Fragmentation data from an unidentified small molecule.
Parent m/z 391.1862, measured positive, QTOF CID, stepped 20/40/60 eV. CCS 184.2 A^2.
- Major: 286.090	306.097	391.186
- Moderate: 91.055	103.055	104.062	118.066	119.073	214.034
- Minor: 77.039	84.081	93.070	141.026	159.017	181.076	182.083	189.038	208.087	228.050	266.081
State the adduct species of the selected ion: [M+H]+. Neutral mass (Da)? 390.1780. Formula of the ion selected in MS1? C19H22F3N6+. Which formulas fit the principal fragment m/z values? 306.097 C14H11F3N5+; 286.090 C14H10F2N5+; 266.081 C14H9FN5+; 214.034 C7H3F3N5+; 118.066 C8H8N+; 103.055 C8H7+; 91.055 C7H7+; 84.081 C5H10N+. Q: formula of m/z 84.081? C5H10N+. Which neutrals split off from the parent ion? C5H11N (piperidine) to 306.097. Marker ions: 91.055 = benzyl/tropylium; 84.081 = tetrahydropyridinium (piperidine type); 77.039 = phenyl. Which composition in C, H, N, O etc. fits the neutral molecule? C19H21F3N6. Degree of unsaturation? 11. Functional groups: tertiary amine; benzene ring; piperidine; trifluoromethyl. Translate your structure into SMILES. C1CCCN(Cc2ccc(CNc3ccc4nnc(C(F)(F)F)n4n3)cc2)C1. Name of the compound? N-({4-[(piperidin-1-yl)methyl]phenyl}methyl)-3-(trifluoromethyl)-[1,2,4]triazolo[4,3-b]pyridazin-6-amine.
